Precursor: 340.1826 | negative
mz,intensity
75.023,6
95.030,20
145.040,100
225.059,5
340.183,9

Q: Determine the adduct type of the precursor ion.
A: [M-H]-
Q: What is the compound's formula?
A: C20H24FN3O
Q: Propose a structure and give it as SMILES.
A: CCN(CC)CCN1C(=O)c2ccccc2NC1c1cccc(F)c1
Q: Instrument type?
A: Orbitrap ID-X
Q: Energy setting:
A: merged NCE 20/30/60
